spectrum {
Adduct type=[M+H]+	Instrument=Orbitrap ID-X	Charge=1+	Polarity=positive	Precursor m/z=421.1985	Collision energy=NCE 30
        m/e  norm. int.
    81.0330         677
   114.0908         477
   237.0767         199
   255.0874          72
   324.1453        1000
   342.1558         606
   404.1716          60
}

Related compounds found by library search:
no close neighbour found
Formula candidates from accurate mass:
C22H24N6O3 (+0.6 ppm), C13H34FN6O2PS2 (+1.4 ppm), C17H33ClN6S2 (+3.7 ppm); 71 CHNOPSFCl formulas within 5 ppm
Determine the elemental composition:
C22H24N6O3
What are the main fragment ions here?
404.1716 C22H22N5O3+; 324.1453 C17H18N5O2+; 237.0767 C13H9N4O+; 114.0908 C6H12NO+; 81.0330 C5H5O+
What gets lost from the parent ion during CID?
H3N (ammonia) to 404.1716
DBE:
14
Propose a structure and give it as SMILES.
Nc1c(C(=O)NCc2ccco2)c2nc3ccccc3nc2n1CCN1CCOCC1
